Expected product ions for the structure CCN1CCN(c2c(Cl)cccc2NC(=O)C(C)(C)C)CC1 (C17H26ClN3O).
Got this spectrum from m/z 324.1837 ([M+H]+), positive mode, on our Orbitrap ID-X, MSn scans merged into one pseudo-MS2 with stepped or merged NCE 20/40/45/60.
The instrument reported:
abundant (above 30% of base peak): m/z 57.0697	324.1836
less abundant (5-30%): m/z 72.0806	107.0489	135.0800	209.0715	240.1264
low abundance (below 5%): m/z 44.0495	77.0385	141.0214	169.0525	179.0373	238.1112	240.1381	249.1039	249.1153
